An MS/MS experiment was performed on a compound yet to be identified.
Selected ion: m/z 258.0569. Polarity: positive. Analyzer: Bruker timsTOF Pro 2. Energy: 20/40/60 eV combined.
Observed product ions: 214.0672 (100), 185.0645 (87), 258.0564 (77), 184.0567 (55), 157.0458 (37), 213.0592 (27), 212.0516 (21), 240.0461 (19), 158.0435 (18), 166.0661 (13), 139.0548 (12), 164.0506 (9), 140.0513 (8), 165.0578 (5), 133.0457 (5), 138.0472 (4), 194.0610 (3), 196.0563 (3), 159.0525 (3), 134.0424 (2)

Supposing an [M+H]+ ion, M works out to 258.0569 - 1.0073 = 257.0496 Da.
Neutral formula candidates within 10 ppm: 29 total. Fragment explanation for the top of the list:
C8H16ClNO4S +3.0 ppm, 91%
C14H8FNO3 +3.1 ppm, 95%
C7H16NO5PS +3.7 ppm, 93%
C6H12FN3O5S +5.7 ppm, 93%
C9H8F5NO2 +8.2 ppm, 77%
Note: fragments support C14H8FNO3 best. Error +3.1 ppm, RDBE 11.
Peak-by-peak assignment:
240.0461 C14H7FNO2+, loss of water (H2O)
214.0672 C13H9FNO+, loss of carbon dioxide (CO2)
213.0592 C13H8FNO+, loss of CHO2
212.0516 C13H7FNO+, loss of formic acid (or H2O + CO) (CH2O2)
185.0645 C12H8FN+, loss of C2HO3
184.0567 C12H7FN+, loss of C2H2O3
165.0578 C12H7N+, loss of C2H2FO3
Formula C14H8FNO3 - structure n1oc(-c2ccc(F)cc2)c2cc(C(=O)O)ccc12.
